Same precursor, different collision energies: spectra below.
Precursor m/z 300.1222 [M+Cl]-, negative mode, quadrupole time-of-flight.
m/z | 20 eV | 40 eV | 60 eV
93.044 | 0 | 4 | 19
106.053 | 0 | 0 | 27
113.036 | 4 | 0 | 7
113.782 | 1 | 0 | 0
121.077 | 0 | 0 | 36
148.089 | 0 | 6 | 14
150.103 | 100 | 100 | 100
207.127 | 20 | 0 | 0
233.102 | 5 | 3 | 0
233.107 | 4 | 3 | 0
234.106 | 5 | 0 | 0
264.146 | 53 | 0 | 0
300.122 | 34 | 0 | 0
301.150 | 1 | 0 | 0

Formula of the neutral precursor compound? C12H19N5O2. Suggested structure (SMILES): CNC(=O)NCC(=O)N1CCC(c2cnc[nH]2)CC1.
